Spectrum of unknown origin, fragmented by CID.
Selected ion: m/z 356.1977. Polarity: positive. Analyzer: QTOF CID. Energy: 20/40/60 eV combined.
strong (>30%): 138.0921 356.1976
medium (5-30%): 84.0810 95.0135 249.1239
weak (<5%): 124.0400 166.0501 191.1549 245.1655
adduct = [M+H]+
neutral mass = 355.1896
precursor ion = C20H26N3O3+
fragments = 249.1239 C13H17N2O3+, 138.0921 C8H12NO+, 95.0135 C5H3O2+, 84.0810 C5H10N+
formula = C20H25N3O3
rdbe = 10
groups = amide; aniline nitrogen; benzene ring; pyrrolidine; furan
name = N-[3-(2-{[methyl(phenyl)amino]methyl}pyrrolidin-1-yl)-3-oxopropyl]furan-3-carboxamide
smiles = CN(CC1CCCN1C(=O)CCNC(=O)c1ccoc1)c1ccccc1
